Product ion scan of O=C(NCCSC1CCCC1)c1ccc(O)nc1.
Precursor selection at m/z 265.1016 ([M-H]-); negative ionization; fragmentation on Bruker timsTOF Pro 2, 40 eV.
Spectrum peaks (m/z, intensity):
ProductMz	I
94.0302	47
101.0430	38
119.0254	43
133.0411	100
135.0192	5
137.0358	12
149.0357	9
163.0511	34
Ion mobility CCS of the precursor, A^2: 167.3
